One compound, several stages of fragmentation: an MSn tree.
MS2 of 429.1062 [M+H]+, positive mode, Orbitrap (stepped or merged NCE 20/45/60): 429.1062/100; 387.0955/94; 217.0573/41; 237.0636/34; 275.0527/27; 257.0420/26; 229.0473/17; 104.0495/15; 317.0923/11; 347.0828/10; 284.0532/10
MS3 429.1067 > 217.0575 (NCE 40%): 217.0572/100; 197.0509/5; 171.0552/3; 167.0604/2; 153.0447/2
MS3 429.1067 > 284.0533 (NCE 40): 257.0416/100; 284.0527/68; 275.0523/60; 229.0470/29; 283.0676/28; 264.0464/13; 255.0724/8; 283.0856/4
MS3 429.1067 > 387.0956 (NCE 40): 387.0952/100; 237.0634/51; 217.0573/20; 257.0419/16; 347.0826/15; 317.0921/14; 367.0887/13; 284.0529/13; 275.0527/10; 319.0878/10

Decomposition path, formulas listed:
C22H16F3N2O4+ -(C2H2O)-> C20H14F3N2O3+
Formula	C22H15F3N2O4
Smiles	CC(=O)Oc1ccc2c(=O)c(-c3cnn(-c4ccccc4)c3)c(C(F)(F)F)oc2c1C
